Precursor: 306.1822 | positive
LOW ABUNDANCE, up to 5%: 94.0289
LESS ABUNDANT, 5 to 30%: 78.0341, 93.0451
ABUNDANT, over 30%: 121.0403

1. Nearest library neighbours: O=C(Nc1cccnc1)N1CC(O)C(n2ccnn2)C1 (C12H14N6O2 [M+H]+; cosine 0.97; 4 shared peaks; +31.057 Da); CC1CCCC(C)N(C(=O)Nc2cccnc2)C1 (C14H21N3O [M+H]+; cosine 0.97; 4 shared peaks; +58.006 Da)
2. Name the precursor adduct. [M+H]+
3. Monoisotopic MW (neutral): 305.1739
4. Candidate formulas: C16H23N3O3 (+3.2 ppm), C11H21F2N7O (-8.7 ppm), C16H26ClF2N (+9.0 ppm); 17 CHNOPSFCl formulas within 10 ppm
5. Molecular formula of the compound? C16H23N3O3
6. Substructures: urea, pyridine
7. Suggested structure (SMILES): C1CCOC1CN(CC1CCCO1)C(=O)Nc1cccnc1
8. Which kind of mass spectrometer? Bruker timsTOF Pro 2
9. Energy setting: 60 eV
10. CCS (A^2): 175.9
